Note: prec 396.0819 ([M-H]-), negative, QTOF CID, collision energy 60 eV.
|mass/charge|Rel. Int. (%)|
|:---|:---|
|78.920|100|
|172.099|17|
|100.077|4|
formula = C18H24BrNO4
fragments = 172.099 C8H14NO3-; 100.077 C5H10NO-; 78.920 Br-
smiles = CC(CC(=O)N(CCC(=O)O)C1CCOCC1)c1ccccc1Br
